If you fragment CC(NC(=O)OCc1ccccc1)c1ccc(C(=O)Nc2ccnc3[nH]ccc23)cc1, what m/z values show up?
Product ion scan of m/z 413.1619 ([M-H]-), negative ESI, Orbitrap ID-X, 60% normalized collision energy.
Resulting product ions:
mz 41.998 abund 11 (CNO-); mz 115.029 abund 5 (C7H3N2-); mz 132.056 abund 7 (C7H6N3-); mz 133.040 abund 2; mz 158.035 abund 43 (C8H4N3O-); mz 236.081 abund 4 (C14H10N3O-); mz 262.097 abund 100 (C16H12N3O-); mz 263.092 abund 5 (C15H11N4O-)
